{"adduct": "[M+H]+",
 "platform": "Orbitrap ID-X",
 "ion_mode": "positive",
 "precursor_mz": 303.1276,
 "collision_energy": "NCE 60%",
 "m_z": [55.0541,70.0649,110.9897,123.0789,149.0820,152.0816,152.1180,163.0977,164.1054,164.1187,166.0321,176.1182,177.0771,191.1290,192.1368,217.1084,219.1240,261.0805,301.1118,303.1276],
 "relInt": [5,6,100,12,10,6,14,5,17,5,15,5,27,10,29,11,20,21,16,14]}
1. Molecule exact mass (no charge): 302.1201
2. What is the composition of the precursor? C15H19N4OS+
3. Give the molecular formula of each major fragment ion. 261.0805 C12H13N4OS+; 219.1240 C11H15N4O+; 217.1084 C11H13N4O+; 192.1368 C10H16N4+; 177.0771 C8H9N4O+; 164.1054 C8H12N4+; 123.0789 C6H9N3+; 110.9897 C5H3OS+
4. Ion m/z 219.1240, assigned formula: C11H15N4O+
5. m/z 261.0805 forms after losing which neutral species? C3H6
6. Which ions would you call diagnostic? 70.0649 = pyrrolinium (proline/pyrrolidine immonium)
7. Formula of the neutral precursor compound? C15H18N4OS
8. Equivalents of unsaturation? 9
9. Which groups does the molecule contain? amide, pyrrolidine, thiophene, pyrimidine
10. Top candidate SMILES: Cc1nc(N2CCCC2)nc(C)c1NC(=O)c1cccs1
